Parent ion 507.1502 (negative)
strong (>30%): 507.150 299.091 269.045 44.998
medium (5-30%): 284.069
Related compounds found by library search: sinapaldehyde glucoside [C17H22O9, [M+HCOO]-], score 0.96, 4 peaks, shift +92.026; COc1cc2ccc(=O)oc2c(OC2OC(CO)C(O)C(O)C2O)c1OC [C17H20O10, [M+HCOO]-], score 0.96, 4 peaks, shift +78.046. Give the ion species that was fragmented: [M+HCOO]-. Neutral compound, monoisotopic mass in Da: 462.1526. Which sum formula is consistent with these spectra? C23H26O10. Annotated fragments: 299.091 C17H15O5-, 284.069 C16H12O5-, 44.998 CHO2-. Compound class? Furanoisoflavonoids. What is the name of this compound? Methylnissolin-3-O-glucoside. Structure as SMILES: COc1ccc2c(c1OC)OC1c3ccc(OC4OC(CO)C(O)C(O)C4O)cc3OCC21. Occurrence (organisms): Astragalus mongholicus. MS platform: Orbitrap ID-X. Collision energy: NCE 15/20/60 merged.
